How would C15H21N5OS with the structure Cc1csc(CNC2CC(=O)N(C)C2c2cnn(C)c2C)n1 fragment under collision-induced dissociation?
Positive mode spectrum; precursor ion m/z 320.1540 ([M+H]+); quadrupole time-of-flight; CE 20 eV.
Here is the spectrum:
ABUNDANT (above 30% of base peak) | 289.1124, 224.0857, 192.1140
LESS ABUNDANT (5-30%) | 248.0860, 109.0770, 112.0227, 261.1173, 177.0904
